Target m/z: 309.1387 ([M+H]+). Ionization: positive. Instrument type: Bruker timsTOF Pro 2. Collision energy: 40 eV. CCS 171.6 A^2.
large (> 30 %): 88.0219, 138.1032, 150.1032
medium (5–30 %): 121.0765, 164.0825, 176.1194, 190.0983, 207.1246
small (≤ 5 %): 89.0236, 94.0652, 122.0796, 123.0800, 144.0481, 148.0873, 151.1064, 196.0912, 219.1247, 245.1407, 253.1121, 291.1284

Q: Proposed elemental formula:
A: C14H20N4O2S
Q: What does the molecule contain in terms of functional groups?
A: amide; aniline nitrogen; thioether; pyridine
Q: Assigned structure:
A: CCC(=O)N1CSCC1C(=O)Nc1cccc(N(C)C)n1
